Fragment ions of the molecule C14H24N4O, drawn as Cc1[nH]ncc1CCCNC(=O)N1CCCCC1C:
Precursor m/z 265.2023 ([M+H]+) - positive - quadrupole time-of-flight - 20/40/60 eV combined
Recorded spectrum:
83.087 9 C6H11+
95.062 12 C5H7N2+
98.097 7 C6H12N+
100.113 100 C6H14N+
126.092 72 C7H12NO+
166.098 6 C8H12N3O+
265.203 14 C14H25N4O+
Collision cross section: 168.1
